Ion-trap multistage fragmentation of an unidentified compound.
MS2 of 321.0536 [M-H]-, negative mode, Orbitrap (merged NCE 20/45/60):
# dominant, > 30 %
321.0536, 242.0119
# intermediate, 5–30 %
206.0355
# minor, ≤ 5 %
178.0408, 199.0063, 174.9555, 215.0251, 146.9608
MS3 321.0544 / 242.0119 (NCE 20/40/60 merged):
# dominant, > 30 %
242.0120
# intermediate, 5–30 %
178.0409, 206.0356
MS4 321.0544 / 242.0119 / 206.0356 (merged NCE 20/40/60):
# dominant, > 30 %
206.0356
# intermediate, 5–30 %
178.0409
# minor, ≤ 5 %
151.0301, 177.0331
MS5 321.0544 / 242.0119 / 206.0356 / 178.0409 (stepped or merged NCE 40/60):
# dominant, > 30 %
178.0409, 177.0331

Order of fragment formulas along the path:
C17H10ClN4O-, minus C5H5N gives C12H5ClN3O-, minus ClH gives C12H4N3O-, minus CO gives C11H4N3-
Molecular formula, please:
C17H11ClN4O
Can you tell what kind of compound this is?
Indoles and derivatives / Pyridoindoles
Give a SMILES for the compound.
O=C(Nc1cc(Cl)cc2c1[nH]c1cnccc12)c1cccnc1
